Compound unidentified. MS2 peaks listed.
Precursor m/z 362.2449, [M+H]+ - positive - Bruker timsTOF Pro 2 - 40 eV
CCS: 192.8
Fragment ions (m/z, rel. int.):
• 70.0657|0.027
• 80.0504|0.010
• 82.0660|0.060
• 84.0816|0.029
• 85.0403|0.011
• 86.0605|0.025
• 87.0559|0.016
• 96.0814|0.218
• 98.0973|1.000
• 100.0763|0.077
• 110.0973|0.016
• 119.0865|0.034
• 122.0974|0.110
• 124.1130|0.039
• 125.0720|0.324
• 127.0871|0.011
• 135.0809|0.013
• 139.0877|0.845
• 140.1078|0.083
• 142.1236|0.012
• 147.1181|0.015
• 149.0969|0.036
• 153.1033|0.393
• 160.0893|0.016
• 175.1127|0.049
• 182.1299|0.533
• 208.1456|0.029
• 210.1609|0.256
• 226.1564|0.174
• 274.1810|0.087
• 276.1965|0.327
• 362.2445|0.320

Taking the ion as [M+H]+, the neutral mass is 362.2449 - 1.0073 = 361.2376 Da.
Exam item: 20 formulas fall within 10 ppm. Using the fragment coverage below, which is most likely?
C20H31N3O3 +3.0 ppm, 100%
C14H32N7O2P +5.9 ppm, 99%
C15H29F2N7O -7.0 ppm, 99%
Parsimony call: C20H31N3O3 (+3.0 ppm, RDBE 7) beats C14H32N7O2P, which covers the fragments equally but needs more heteroatom kinds.
Can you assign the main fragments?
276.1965 C17H26NO2+, loss of C3H6N2O
210.1609 C11H20N3O+, loss of C9H12O2
182.1299 C9H16N3O+, loss of C11H16O2
153.1033 C8H13N2O+, loss of C12H19NO2
139.0877 C7H11N2O+, loss of C13H21NO2
125.0720 C6H9N2O+, loss of C14H23NO2
98.0973 C6H12N+, loss of C14H20N2O3
Annotated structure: 1-{1-[2-hydroxy-3-(2,3,6-trimethylphenoxy)propyl]piperidin-4-yl}imidazolidin-2-one (C20H31N3O3), Cc1ccc(C)c(OCC(O)CN2CCC(N3CCNC3=O)CC2)c1C
